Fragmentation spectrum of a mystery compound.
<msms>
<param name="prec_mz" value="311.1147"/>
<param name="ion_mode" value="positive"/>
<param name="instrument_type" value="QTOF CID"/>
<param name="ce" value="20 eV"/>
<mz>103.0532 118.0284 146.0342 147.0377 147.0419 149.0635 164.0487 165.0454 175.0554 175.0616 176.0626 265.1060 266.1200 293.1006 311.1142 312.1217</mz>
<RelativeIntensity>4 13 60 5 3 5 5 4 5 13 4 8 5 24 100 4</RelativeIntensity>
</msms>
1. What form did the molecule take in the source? [M+H]+
2. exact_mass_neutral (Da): 310.1066
3. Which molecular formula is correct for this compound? C16H14N4O3
4. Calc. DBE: 12
5. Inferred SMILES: c1cc2[nH]nnc2cc1C(=O)NCC(C(=O)O)c1ccccc1
